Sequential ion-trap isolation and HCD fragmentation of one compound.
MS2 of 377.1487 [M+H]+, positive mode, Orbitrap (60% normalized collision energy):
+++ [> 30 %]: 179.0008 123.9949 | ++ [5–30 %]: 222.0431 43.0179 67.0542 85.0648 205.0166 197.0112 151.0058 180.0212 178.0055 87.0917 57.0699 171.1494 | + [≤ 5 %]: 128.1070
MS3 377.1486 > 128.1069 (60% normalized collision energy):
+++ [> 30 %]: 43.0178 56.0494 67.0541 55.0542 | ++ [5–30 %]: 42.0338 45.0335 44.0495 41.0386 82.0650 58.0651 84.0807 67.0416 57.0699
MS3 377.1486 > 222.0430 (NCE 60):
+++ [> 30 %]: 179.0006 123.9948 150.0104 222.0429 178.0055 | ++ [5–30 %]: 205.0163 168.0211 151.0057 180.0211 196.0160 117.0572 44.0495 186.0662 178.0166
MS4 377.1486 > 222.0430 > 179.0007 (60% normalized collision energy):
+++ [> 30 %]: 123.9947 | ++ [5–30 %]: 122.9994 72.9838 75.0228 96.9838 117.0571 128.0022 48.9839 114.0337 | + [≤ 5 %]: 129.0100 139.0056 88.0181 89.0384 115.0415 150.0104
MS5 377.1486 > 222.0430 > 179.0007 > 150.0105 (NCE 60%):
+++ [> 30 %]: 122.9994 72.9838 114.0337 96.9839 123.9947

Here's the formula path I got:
C17H22ClN6O2+ -(C10H8ClN5O)-> C7H14NO+
What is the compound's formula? C17H21ClN6O2
Suggested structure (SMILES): O=C(c1cc(Cl)ccc1-n1cnnn1)N1CCN(CC2CCCO2)CC1
